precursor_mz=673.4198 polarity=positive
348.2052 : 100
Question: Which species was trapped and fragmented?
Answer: [2M+Na]+
Question: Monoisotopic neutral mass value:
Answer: 325.2154
Question: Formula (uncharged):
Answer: C20H27N3O
Question: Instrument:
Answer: Bruker timsTOF Pro 2
Question: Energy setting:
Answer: 40 eV
Question: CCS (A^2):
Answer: 263.6
